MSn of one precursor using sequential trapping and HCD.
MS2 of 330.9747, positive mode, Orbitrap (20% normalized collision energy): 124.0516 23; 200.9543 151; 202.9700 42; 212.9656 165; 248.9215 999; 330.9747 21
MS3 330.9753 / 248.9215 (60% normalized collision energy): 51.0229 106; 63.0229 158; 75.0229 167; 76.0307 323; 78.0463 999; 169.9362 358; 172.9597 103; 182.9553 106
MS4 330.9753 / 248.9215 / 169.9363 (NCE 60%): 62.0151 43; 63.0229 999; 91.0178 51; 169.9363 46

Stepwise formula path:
C11H12BrN2O3S+, minus C4H6N2 gives C7H6BrO3S+, minus CH3O2S gives C6H3BrO+
Question: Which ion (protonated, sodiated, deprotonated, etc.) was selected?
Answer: [M+H]+
Question: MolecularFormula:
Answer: C11H11BrN2O3S
Question: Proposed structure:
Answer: COc1cc(S(=O)(=O)n2ccc(C)n2)ccc1Br
